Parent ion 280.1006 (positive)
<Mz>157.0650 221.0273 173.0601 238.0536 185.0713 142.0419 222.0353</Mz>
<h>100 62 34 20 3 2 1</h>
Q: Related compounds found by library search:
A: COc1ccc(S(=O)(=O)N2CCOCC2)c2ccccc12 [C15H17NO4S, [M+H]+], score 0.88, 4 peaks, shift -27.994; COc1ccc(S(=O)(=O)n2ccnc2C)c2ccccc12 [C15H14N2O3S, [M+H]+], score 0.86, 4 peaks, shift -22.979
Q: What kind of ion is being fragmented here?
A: [M+H]+
Q: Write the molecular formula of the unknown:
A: C14H17NO3S
Q: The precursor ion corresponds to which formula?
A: C14H18NO3S+
Q: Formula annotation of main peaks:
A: 238.0536 C11H12NO3S+, 221.0273 C11H9O3S+, 157.0650 C11H9O+
Q: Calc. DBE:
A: 7
Q: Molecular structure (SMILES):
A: COc1ccc2cc(S(=O)(=O)NC(C)C)ccc2c1
Q: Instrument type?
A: Bruker timsTOF Pro 2
Q: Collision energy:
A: 20 eV
Q: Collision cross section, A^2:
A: 222.8
